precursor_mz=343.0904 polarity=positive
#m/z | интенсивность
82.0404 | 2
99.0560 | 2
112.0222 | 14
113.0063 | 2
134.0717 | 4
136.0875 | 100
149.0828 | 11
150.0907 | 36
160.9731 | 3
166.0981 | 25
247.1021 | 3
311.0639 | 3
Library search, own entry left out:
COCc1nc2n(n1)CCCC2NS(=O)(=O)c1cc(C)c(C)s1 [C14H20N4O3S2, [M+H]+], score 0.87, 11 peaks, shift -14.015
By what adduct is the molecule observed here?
[M+H]+
Formula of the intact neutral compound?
C13H18N4O3S2
Candidate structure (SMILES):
COCc1nc2n(n1)CCCC2NS(=O)(=O)c1ccc(C)s1
Identity:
N-[2-(methoxymethyl)-5H,6H,7H,8H-[1,2,4]triazolo[1,5-a]pyridin-8-yl]-5-methylthiophene-2-sulfonamide
MS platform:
Bruker timsTOF Pro 2
Collision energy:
40 eV
CCS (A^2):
175.6
